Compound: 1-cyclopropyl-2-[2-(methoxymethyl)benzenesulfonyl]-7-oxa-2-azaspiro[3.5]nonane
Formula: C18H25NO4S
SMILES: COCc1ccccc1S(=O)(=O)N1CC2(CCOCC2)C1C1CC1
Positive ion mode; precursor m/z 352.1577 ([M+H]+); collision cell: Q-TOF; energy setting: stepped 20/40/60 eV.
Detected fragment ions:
<peaks>
185.027 | 100 = C8H9O3S+;
91.055 | 77 = C7H7+;
320.132 | 14 = C17H22NO3S+;
155.016 | 13 = C7H7O2S+;
182.028 | 11 = C8H8NO2S+;
214.054 | 7 = C9H12NO3S+;
151.112 | 7 = C10H15O+;
120.081 | 7 = C8H10N+;
79.055 | 5 = C6H7+;
166.123 | 5 = C10H16NO+;
109.011 | 4 = C6H5S+;
121.102 | 4 = C9H13+
</peaks>
Ion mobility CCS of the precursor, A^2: 174.5
